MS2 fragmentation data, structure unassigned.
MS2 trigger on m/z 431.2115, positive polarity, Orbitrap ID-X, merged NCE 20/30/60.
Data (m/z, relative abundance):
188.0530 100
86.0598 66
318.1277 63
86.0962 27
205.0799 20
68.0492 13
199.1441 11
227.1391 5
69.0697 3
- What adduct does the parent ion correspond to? [M+H]+
- Which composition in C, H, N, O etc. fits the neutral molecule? C22H30N4O3S
- Compound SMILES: N1(C(=O)C(N)C(C)(C)C)CC(O)CC1C(=O)NCc1ccc(-c2scnc2C)cc1
